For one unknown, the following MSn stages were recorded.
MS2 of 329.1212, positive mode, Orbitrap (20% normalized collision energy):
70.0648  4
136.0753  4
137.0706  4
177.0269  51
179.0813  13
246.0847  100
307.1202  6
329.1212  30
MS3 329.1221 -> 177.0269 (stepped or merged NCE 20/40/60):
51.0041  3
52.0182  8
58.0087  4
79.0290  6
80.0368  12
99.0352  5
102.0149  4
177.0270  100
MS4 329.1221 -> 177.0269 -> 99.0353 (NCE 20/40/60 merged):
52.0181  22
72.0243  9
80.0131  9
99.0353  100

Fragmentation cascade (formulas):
C14H16F3N4O2+ -(C8H12N2O)-> C6H4F3N2O+
ADDUCT: [M+H]+
FORMULA: C14H15F3N4O2
SMILES: Cc1cc(C2CCCN2C(=O)c2cc(C(F)(F)F)nn2C)no1
NAME: 5-METHYL-3-{1-[1-METHYL-3-(TRIFLUOROMETHYL)-1H-PYRAZOLE-5-CARBONYL]PYRROLIDIN-2-YL}-1,2-OXAZOLE
